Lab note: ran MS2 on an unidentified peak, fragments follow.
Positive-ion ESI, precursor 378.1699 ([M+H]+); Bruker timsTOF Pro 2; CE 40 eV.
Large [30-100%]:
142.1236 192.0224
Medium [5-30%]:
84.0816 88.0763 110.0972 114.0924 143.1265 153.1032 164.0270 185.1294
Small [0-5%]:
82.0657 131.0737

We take [M+H]+, so the intact neutral weighs 378.1699 - 1.0073 = 377.1626 Da.
Mass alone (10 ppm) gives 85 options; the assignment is C18H24ClN5O2, error +2.0 ppm, RDBE 9.
Breaking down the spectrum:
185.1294 C9H17N2O2+, loss of C9H8ClN3
153.1032 C8H13N2O+, loss of C10H12ClN3O
142.1236 C8H16NO+, loss of C10H9ClN4O
114.0924 C6H12NO+, loss of C12H13ClN4O
110.0972 C7H12N+, loss of C11H13ClN4O2
88.0763 C4H10NO+, loss of C14H15ClN4O
84.0816 C5H10N+, loss of C13H15ClN4O2; tetrahydropyridinium (piperidine type)
The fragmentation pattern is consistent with COCCN1CCCC(NC(=O)c2nnn(-c3cccc(Cl)c3)c2C)C1, formula C18H24ClN5O2.
